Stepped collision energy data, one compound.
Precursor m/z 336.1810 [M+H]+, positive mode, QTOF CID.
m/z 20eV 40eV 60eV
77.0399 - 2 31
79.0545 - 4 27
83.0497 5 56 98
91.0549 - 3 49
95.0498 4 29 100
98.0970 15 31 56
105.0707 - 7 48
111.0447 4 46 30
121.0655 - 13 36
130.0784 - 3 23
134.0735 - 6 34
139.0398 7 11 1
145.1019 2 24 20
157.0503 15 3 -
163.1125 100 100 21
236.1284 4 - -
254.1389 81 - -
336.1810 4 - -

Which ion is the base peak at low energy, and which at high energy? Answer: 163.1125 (C11H15O+) and 95.0498 (C6H7O+), respectively.
FRAGMENTS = 254.1389 C13H20NO4+, 163.1125 C11H15O+, 157.0503 C7H9O4+, 145.1019 C11H13+, 139.0398 C7H7O3+, 134.0735 C9H10O+, 130.0784 C10H10+, 121.0655 C8H9O+
FORMULA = C18H25NO5
SMILES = C1C(C(=O)N2CCC(C)CC2c2ccc(C)o2)=CC(O)C(O)C1O
